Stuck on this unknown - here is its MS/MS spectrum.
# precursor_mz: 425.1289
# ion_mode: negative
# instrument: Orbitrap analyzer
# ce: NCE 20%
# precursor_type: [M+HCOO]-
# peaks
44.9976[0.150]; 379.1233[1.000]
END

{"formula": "C20H20N4O2S", "smiles": "COc1ccc(N(C)c2nnc(-c3ccc(NC(=O)C4CC4)cc3)s2)cc1"}
